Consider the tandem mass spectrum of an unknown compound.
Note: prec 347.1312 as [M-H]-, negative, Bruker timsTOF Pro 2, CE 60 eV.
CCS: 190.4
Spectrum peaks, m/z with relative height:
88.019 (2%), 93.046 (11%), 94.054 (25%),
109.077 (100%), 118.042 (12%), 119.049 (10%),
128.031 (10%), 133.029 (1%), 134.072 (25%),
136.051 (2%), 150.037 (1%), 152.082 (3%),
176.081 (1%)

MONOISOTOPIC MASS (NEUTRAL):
348.1398
Deduce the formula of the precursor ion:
C17H17F2N4O2-
Annotate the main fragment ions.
134.072 C7H8N3-, 109.077 C6H9N2-, 94.054 C5H6N2-
Label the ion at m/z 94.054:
C5H6N2-
Which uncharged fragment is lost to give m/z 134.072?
C10H9F2NO2
Proposed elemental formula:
C17H18F2N4O2
Sum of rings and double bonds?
10
Functional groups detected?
amide, lactam, benzene ring, pyrazole, aryl fluoride
Translate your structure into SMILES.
CC(C)c1[nH]ncc1C(=O)NC1CC(=O)N(c2c(F)cccc2F)C1
Q: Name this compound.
N-[1-(2,6-difluorophenyl)-5-oxopyrrolidin-3-yl]-5-(propan-2-yl)-1H-pyrazole-4-carboxamide
